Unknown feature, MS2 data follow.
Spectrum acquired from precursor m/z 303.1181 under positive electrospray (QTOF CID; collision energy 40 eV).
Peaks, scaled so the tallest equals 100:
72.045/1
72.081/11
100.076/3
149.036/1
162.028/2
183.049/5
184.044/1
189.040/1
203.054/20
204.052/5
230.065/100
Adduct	[M+H]+
Precursor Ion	C11H14F3N6O+
Formula	C11H13F3N6O
Groups	amide, aniline nitrogen, pyrimidine, trifluoromethyl
Smiles	c1(C(F)(F)F)cc(NC(C)C(=O)N(C)C)n2ncnc2n1
